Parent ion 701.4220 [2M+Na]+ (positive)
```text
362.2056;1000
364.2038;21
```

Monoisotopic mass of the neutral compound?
339.2158
State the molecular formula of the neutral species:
C17H29N3O4
Assign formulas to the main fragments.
362.2056 C17H29N3NaO4+
Instrument:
Bruker timsTOF Pro 2
CE:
60 eV
CCS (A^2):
259.6
